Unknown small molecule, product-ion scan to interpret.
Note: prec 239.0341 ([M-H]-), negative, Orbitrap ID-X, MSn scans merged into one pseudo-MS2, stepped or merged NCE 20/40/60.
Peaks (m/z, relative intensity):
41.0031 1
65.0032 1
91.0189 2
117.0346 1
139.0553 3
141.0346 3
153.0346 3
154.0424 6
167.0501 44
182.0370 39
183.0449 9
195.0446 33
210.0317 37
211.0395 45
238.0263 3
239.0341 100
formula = C14H8O4
smiles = O=C1c2ccc(O)cc2C(=O)c2ccc(O)cc21
name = 2,6-Dihydroxyanthraquinone
